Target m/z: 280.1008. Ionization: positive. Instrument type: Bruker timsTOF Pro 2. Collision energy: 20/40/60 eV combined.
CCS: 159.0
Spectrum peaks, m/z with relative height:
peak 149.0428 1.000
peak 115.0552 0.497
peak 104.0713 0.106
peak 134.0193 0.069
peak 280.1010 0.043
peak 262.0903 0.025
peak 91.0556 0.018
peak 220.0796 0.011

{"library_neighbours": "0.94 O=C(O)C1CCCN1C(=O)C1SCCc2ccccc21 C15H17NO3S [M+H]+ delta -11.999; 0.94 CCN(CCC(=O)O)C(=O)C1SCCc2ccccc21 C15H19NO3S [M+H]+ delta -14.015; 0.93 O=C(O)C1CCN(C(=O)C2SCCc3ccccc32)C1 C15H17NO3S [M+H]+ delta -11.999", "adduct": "[M+H]+", "neutral_mass": "279.0929", "formula": "C14H17NO3S", "smiles": "CN(CCC(=O)O)C(=O)C1SCCc2ccccc21", "name": "3-[1-(3,4-dihydro-1H-2-benzothiopyran-1-yl)-N-methylformamido]propanoic acid"}
